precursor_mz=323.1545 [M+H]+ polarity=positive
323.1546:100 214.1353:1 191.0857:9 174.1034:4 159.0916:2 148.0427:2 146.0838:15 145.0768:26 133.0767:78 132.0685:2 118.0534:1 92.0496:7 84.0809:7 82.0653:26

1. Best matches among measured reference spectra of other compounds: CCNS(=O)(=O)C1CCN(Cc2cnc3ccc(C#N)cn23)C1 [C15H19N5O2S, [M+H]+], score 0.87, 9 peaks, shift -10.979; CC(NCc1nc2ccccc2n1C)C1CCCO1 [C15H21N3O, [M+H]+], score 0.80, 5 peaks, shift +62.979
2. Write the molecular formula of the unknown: C15H22N4O2S
3. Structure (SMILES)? CCNS(=O)(=O)C1CCN(Cc2cnc3c(C)cccn23)C1
4. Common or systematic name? N-ethyl-1-({8-methylimidazo[1,2-a]pyridin-3-yl}methyl)pyrrolidine-3-sulfonamide
5. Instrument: Bruker timsTOF Pro 2
6. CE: 20/40/60 eV combined
7. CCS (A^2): 172.0
